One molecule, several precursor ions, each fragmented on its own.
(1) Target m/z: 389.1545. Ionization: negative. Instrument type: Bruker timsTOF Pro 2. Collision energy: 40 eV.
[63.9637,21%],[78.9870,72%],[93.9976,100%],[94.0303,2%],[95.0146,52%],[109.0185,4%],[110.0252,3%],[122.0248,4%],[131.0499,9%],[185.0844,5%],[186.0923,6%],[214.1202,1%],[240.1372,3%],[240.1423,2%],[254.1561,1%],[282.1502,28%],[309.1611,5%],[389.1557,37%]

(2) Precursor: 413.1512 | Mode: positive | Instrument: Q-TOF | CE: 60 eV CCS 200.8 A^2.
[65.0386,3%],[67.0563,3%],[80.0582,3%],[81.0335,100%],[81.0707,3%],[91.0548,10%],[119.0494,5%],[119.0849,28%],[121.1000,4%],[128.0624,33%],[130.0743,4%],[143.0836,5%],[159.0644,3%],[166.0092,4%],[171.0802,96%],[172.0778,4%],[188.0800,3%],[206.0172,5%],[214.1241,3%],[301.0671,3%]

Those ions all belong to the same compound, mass 390.1618 from 389.1545 as [M-H]-, 390.1620 from 413.1512 as [M+Na]+.
Predicted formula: C20H26N2O4S. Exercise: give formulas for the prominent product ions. from the [M-H]- precursor, 282.1502 C18H20NO2-, 95.0146 C5H3O2-, 93.9976 CH4NO2S-, 78.9870 CH3O2S-, 63.9637 O2S-. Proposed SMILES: Cc1ccc(C2C(C)CCCN2C(=O)c2ccc(CNS(C)(=O)=O)o2)cc1.
